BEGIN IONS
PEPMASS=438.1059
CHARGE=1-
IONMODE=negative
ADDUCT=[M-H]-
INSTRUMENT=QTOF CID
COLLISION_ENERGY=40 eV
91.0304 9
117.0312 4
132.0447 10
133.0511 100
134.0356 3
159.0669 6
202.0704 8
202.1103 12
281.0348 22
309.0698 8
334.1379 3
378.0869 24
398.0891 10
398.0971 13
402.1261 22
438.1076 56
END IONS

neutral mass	439.1135
formula	C18H17ClF3N7O
rdbe	12
smiles	O=C(c1nc2nccc(C)n2n1)N1CCCN(c2ncc(C(F)(F)F)cc2Cl)CC1
